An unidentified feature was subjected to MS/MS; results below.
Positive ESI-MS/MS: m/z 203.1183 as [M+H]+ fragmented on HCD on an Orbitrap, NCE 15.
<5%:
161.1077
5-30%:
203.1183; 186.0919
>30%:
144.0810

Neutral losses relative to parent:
H3N (ammonia) to 186.0919
Which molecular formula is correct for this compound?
C12H14N2O
What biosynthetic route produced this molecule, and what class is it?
Alkaloids > Tryptophan alkaloids > Simple indole alkaloids
Can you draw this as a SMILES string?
CC(=O)NCCc1c[nH]c2ccccc12
Assigned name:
N-Acetyltryptamine
